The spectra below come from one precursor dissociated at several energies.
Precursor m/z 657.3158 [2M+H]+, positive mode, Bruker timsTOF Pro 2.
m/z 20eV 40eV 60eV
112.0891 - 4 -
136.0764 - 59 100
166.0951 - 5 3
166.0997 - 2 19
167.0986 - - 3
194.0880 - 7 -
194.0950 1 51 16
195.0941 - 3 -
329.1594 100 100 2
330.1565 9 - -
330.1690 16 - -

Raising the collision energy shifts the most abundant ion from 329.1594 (C17H21N4O3+) to 136.0764 (C8H10NO+).
FRAGMENTS	329.1594 C17H21N4O3+; 136.0764 C8H10NO+
FORMULA	C17H20N4O3
SMILES	COc1ccc(N2CC(C(=O)Nc3c(C)n[nH]c3C)CC2=O)cc1
NAME	N-(3,5-dimethyl-1H-pyrazol-4-yl)-1-(4-methoxyphenyl)-5-oxopyrrolidine-3-carboxamide
